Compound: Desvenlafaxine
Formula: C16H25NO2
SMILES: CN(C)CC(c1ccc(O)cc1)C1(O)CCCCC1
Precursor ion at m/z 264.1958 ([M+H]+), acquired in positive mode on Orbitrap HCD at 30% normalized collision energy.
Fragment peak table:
58.065	999	C3H8N+
107.049	60	C7H7O+
133.065	46	C9H9O+
201.128	32	C14H17O+
246.186	30	C16H24NO+
